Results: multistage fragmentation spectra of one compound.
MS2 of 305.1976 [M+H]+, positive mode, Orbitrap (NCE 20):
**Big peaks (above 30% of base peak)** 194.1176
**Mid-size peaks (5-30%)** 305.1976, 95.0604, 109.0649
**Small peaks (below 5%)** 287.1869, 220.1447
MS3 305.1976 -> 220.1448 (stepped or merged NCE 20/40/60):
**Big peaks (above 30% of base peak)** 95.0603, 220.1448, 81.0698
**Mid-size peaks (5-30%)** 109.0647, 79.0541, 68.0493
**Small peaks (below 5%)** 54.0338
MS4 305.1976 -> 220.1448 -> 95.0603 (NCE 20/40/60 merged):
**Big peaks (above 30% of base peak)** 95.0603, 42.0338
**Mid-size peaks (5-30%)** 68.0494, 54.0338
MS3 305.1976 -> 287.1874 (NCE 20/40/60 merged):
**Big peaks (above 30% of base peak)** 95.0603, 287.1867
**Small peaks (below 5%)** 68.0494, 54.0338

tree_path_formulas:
C16H25N4O2+ -(C4H7NO)-> C12H18N3O+ -(C7H11NO)-> C5H7N2+
C16H25N4O2+ -(H2O)-> C16H23N4O+
- Molecular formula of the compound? C16H24N4O2
- What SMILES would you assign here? Cn1cnc(CNC(=O)C2CCCCC2N2CCCC2=O)c1
